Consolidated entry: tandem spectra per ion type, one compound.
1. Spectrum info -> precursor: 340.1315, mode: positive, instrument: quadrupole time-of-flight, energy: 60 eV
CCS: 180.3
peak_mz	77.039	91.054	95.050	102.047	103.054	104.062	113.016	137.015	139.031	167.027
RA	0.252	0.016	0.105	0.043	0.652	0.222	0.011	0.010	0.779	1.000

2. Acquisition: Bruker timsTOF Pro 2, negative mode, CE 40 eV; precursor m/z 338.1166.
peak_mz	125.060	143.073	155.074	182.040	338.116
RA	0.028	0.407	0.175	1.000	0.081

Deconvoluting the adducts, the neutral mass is 339.1242 from 340.1315 as [M+H]+; 339.1239 from 338.1166 as [M-H]-.
Question: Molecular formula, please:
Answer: C17H22ClNO4
Question: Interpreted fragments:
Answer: from the [M-H]- precursor, 182.040 C9H9ClNO-; 143.073 C7H11O3-
Question: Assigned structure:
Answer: Cc1cc(Cl)c(C(=O)NCC(C(=O)O)C2CCOCC2)cc1C
